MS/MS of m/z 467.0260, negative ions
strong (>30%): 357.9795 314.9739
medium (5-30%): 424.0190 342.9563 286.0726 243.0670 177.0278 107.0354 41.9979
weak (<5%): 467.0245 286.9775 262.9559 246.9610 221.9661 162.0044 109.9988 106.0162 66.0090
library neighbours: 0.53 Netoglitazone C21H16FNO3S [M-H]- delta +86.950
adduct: [M-H]-
neutral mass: 468.0346
formula: C20H14BrFN6O2
diagnostic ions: 41.9979 = cyanate
smiles: c1(=O)[nH]c(=O)n(C)c2c1n(Cc1ccc(F)cc1)c1nnc(-c3ccc(Br)cc3)n21
instrument: Orbitrap ID-X
collision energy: 30% (normalized)
